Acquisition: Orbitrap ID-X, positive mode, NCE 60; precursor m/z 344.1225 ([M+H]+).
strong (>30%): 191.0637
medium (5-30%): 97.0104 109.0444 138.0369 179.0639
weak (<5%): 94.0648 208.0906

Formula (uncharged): C18H18FN3OS. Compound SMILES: c1ccc(-c2cn(C)c(CCNC(=O)Cc3ccc(F)cc3)n2)s1.
